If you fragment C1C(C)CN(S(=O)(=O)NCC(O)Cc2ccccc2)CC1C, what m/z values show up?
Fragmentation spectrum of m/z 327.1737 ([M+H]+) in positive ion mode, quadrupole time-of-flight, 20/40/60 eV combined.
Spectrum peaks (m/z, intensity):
70.0654 : 6 "C4H8N+", 83.0859 : 12 "C6H11+", 91.0546 : 27 "C7H7+", 98.0969 : 9 "C6H12N+", 110.0969 : 8 "C7H12N+", 112.1125 : 70 "C7H14N+", 115.0545 : 6 "C9H7+", 117.0703 : 34 "C9H9+", 134.0971 : 7 "C9H12N+", 176.0744 : 14 "C7H14NO2S+", 193.1012 : 11, 205.1011 : 100, 207.0977 : 7, 309.1641 : 36 "C16H25N2O2S+", 327.1741 : 22 "C16H27N2O3S+"
